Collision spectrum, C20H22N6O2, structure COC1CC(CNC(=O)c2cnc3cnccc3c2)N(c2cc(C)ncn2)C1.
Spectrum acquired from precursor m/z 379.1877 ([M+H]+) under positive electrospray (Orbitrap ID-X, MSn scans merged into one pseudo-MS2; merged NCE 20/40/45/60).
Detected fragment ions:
strong (>30%): 75.0229 174.1026 [C10H12N3+] 379.1874 [C20H23N6O2+]
medium (5-30%): 65.0385 [C5H5+] 66.0338 [C4H4N+] 67.0416 [C4H5N+] 74.0151 80.0494 [C5H6N+] 82.0650 [C5H8N+] 92.0494 [C6H6N+] 102.0338 110.0712 [C5H8N3+] 129.0446 [C8H5N2+] 134.0712 [C7H8N3+] 147.0552 [C8H7N2O+] 157.0395 [C9H5N2O+] 166.0975 [C8H12N3O+] 174.0664 [C9H8N3O+] 206.1288 [C11H16N3O+]
weak (<5%): 122.0711 [C6H8N3+]
